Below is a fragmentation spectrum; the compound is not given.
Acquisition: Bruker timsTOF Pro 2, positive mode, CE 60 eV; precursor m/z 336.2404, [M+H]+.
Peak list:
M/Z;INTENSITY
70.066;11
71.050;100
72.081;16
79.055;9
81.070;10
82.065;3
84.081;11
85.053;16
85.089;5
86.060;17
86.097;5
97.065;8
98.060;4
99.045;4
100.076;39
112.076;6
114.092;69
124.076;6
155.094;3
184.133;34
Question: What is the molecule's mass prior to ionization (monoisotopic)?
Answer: 335.2321
Question: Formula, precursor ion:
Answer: C17H30N5O2+
Question: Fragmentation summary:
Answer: 184.133 C10H18NO2+; 114.092 C6H12NO+; 100.076 C5H10NO+; 86.060 C4H8NO+; 71.050 C4H7O+
Question: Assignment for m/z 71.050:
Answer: C4H7O+
Question: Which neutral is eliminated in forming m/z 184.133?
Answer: C7H12N4
Question: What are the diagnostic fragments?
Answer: 100.076 = methylene-morpholinium
Question: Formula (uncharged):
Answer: C17H29N5O2
Question: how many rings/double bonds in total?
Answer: 6
Question: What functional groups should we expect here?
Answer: tertiary amine, morpholine
Question: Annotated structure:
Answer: C1(C2CN(C(C)c3nnnn3C3CCCCC3)CCO2)CCCO1
